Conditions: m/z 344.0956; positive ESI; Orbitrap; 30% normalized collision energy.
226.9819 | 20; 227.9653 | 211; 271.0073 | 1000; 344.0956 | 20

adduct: [M+H]+
neutral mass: 343.0895
formula: C14H22BrN3O2
neutral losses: C4H11N (diethylamine) to 271.0073
class: Benzenoids > Phenol ethers > Aminophenyl ethers
smiles: CCN(CC)CCNC(=O)c1cc(Br)c(N)cc1OC
name: bromopride
